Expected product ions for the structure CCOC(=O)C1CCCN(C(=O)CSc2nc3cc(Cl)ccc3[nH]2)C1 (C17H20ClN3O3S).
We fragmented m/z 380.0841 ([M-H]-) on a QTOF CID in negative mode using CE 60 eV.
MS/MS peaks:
- Faint (up to 5%): 222.974 [C9H4ClN2OS-] / 115.030 [C7H3N2-]
- Moderate (5 to 30%): 166.018 / 159.002 [C8H3N2S-] / 151.007 [C7H4ClN2-] / 145.994 [C7H2N2S-]
- Intense (over 30%): 194.979 [C8H4ClN2S-] / 181.971 [C7H3ClN2S-]
